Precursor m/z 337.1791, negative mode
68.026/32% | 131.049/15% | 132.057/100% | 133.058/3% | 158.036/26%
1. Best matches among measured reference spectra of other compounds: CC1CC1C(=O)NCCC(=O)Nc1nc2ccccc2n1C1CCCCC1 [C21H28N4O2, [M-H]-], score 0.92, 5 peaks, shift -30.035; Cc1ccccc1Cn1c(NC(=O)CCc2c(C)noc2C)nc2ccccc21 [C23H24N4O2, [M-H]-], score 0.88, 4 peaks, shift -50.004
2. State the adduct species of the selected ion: [M-H]-
3. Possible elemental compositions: C18H22N6O (+2.6 ppm), C14H30N2O5S (-3.4 ppm), C14H28ClFN4O2 (-6.2 ppm), C13H22F4N6 (+6.4 ppm); 35 CHNOPSFCl formulas within 10 ppm
4. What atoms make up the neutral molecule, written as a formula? C18H22N6O
5. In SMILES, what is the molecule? CC(C(=O)Nc1nc2ccccc2n1C1CCCCC1)n1cncn1
6. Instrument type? Bruker timsTOF Pro 2
7. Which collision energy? 60 eV
8. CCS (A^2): 183.5
